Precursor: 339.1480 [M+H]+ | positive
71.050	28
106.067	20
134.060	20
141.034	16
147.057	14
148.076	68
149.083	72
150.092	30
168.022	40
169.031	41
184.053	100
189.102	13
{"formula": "C17H23ClN2O3", "fragments": "184.053 C9H11ClNO+, 168.022 C8H7ClNO+, 150.092 C9H12NO+, 148.076 C9H10NO+, 71.050 C4H7O+", "groups": "carboxylic acid, methoxy, tertiary amine, aniline nitrogen, benzene ring, piperazine, aryl chloride", "smiles": "COc1ccc(Cl)c(N2CCN(CC3(CC(=O)O)CC3)CC2)c1", "name": "2-(1-{[4-(2-chloro-5-methoxyphenyl)piperazin-1-yl]methyl}cyclopropyl)acetic acid", "instrument": "Bruker timsTOF Pro 2", "collision_energy": "60 eV", "ccs": "182.6"}
